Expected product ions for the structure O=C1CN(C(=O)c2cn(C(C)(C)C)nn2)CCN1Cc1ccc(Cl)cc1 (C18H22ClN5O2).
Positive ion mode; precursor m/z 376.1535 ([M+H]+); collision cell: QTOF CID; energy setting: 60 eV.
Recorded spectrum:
70.0288, 0.08 <C3H4NO+>
89.0386, 0.10 <C7H5+>
98.9999, 0.04
125.0157, 1.00 <C7H6Cl+>
CCS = 186.3
